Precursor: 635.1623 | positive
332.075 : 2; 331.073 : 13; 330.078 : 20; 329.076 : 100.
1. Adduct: [2M+Na]+
2. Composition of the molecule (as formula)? C15H18N2OS2
3. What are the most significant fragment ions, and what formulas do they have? 329.076 C15H18N2NaOS2+
4. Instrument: Bruker timsTOF Pro 2
5. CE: stepped 20/40/60 eV
6. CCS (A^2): 253.2
